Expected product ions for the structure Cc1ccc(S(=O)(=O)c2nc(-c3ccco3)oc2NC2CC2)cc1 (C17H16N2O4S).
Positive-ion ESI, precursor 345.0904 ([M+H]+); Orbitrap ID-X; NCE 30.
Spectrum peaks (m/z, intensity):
68.0492 66
69.0569 89
95.0123 501
95.0599 61 C5H7N2+
123.0256 133
134.0231 105 C7H4NO2+
139.0207 999 C7H7OS+
161.0341 65 C8H5N2O2+
189.0656 105 C10H9N2O2+
190.0730 145 C10H10N2O2+
196.0753 117
